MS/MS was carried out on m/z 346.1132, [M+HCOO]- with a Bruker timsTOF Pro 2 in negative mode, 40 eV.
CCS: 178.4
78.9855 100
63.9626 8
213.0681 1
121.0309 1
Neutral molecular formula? C14H20FNO3S. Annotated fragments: 78.9855 CH3O2S-, 63.9626 O2S-. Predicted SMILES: CC(C)(CNC(=O)CCc1cccc(F)c1)S(C)(=O)=O.
